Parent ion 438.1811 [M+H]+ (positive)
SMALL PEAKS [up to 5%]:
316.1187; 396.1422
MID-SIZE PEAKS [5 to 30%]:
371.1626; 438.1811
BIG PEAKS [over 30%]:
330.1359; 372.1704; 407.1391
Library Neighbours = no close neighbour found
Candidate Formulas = C16H28FN5O6S (-1.4 ppm), C22H24ClN7O (+1.7 ppm), C13H25F5N7O2P (+2.5 ppm), C26H28ClNO3 (-4.5 ppm); 87 CHNOPSFCl formulas within 5 ppm
Formula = C22H24ClN7O
Smiles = CNC(=O)c1ccccc1Nc1nc(Nc2ccc(N3CCNCC3)cc2)ncc1Cl
Instrument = Orbitrap ID-X
Collision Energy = NCE 30%
